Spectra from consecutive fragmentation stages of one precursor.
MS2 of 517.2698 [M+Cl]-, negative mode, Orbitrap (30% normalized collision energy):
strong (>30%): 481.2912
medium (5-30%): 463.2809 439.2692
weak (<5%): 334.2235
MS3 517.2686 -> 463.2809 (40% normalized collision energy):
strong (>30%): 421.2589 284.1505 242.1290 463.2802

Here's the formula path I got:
C26H38ClN6O3- -(ClH3O)-> C26H35N6O2-
1. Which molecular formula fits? C26H38N6O3
2. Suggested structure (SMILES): NC(=O)C(Cc1ccccc1)NC(=O)C(CCCN=C(N)N)NC(=O)C12CC3CC(CC(C3)C1)C2
